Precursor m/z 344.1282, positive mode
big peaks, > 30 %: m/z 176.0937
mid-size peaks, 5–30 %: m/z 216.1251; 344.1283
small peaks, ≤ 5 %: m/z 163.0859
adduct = [M+H]+
formula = C17H18ClN5O
smiles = CCc1cc(N2CCC(Oc3ccc(Cl)cc3)C2)n2ncnc2n1
name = 3-(4-chlorophenoxy)-1-{5-ethyl-[1,2,4]triazolo[1,5-a]pyrimidin-7-yl}pyrrolidine
instrument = Bruker timsTOF Pro 2
collision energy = 40 eV
ccs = 185.2
